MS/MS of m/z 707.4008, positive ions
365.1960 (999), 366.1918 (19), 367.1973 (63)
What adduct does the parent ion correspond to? [2M+Na]+. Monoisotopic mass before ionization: 342.2056. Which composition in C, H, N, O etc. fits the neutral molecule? C19H26N4O2. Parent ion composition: C38H52N8NaO4+. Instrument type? Bruker timsTOF Pro 2. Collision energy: 20 eV. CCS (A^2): 256.2.
